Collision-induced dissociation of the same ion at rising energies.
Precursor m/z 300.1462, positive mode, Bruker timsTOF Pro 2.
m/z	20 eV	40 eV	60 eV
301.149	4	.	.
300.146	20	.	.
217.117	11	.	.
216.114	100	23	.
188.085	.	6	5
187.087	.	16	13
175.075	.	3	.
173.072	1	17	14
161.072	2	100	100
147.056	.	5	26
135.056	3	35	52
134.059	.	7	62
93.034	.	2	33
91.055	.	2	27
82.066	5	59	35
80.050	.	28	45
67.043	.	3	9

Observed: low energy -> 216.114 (C12H14N3O+) base peak; high energy -> 161.072 (C9H9N2O+) base peak.
By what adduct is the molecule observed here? [M+H]+
What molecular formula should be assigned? C15H17N5O2
Identify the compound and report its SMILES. Cc1noc(CN2CCN(c3nc4ccccc4o3)CC2)n1
